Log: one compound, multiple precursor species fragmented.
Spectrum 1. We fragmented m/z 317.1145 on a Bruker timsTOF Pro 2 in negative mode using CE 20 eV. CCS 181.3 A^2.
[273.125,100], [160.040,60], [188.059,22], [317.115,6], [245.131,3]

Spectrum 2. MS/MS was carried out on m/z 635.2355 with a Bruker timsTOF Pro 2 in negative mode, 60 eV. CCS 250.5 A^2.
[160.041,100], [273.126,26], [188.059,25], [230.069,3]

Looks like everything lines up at 318.1218 from 317.1145 as [M-H]-; 318.1214 from 635.2355 as [2M-H]- neutral.
Question: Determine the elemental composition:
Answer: C16H18N2O5
Question: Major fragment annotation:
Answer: from the [2M-H]- precursor, 273.126 C15H17N2O3-, 188.059 C10H8N2O2-, 160.041 C9H6NO2-
Question: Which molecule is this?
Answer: (2R)-4-methyl-2-[(2-methyl-1,3-dioxo-2,3-dihydro-1H-isoindol-5-yl)formamido]pentanoic acid
Question: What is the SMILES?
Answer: CC(C)CC(NC(=O)c1ccc2c(c1)C(=O)N(C)C2=O)C(=O)O
